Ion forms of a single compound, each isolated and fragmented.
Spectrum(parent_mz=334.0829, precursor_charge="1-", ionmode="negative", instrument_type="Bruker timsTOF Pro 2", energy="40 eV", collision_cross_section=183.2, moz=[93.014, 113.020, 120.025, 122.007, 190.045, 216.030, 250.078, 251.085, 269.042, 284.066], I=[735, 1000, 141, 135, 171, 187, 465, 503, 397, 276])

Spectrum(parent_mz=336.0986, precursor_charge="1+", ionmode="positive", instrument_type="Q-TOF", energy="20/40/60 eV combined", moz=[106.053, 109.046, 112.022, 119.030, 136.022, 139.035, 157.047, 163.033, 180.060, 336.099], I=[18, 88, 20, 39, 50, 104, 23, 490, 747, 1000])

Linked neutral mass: 335.0902 from 334.0829 as [M-H]-, 335.0913 from 336.0986 as [M+H]+
1. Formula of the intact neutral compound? C16H15F2N3OS
2. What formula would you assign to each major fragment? from the [M-H]- precursor, 284.066 C15H11FN3S-; 190.045 C9H8N3S-; 120.025 C7H3FN-; 113.020 C6H3F2-
3. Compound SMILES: Cc1nc(NC(CO)c2ccc(F)cc2F)c2c(C)csc2n1
